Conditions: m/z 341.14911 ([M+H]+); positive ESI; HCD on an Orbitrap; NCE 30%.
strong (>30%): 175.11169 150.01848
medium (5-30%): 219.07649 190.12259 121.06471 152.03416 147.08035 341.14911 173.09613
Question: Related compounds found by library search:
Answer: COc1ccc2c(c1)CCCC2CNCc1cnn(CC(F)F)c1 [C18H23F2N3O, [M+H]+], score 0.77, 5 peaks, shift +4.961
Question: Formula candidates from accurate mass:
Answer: C16H24ClF3O2 (+0.4 ppm), C19H20N2O4 (-1.4 ppm), C14H23F3N2O2S (-4.1 ppm); 31 CHNOPSFCl formulas within 5 ppm
Question: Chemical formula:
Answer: C19H20N2O4
Question: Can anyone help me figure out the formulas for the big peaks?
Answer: 219.07649 C11H11N2O3+, 175.11169 C12H15O+, 150.01848 C7H4NO3+
Question: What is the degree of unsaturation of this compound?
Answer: 11
Question: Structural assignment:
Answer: COc1cccc(CC2CCCN2C(=O)c2cncc(C(=O)O)c2)c1
